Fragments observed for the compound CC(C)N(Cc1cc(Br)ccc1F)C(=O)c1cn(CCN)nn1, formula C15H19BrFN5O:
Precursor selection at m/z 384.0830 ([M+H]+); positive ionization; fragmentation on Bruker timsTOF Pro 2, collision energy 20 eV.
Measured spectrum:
{"peakList": {"71.062": 5,"111.056": 26,"161.065": 2,"186.956": [46, "C7H5BrF+"],"203.983": [4, "C7H8BrFN+"],"227.983": [3, "C9H8BrFN+"],"229.998": [4, "C9H10BrFN+"],"239.982": [16, "C10H8BrFN+"],"241.962": 6,"247.125": 2,"266.993": 9,"285.005": 28,"286.025": 3,"298.994": [6, "C10H9BrFN4O+"],"341.041": [100, "C13H15BrFN4O+"],"342.039": [37, "C12H14BrFN5O+"],"384.084": [87, "C15H20BrFN5O+"]}}
CCS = 177.6
